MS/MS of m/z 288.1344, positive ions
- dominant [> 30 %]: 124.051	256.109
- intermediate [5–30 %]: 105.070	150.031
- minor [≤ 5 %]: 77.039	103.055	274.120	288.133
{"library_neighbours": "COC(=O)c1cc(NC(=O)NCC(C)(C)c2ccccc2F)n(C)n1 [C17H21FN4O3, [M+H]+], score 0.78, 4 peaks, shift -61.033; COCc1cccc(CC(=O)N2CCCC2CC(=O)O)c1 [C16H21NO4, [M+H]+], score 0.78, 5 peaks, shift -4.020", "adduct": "[M+H]+", "candidate_formulas": "C15H17N3O3 (+0.5 ppm), C12H24ClF2NS (-5.2 ppm), C9H22ClN3O5 (+8.1 ppm); 29 CHNOPSFCl formulas within 10 ppm", "formula": "C15H17N3O3", "neutral_losses": "CH4O (methanol) to 256.109", "diagnostic_ions": "77.039 = phenyl", "smiles": "COC(=O)c1cc(NC(=O)Cc2ccccc2C)n(C)n1", "instrument": "Bruker timsTOF Pro 2", "collision_energy": "stepped 20/40/60 eV", "ccs": "249.0"}
